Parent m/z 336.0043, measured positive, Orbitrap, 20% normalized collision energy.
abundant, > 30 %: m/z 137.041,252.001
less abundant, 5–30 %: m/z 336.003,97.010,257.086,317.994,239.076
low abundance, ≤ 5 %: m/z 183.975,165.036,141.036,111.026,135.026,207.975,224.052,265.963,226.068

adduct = [M+H]+
precursor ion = C15H15BrNOS+
formula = C15H14BrNOS
rdbe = 9
smiles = Brc1ccc2c(c1)C1OCCC1C(c1cccs1)N2
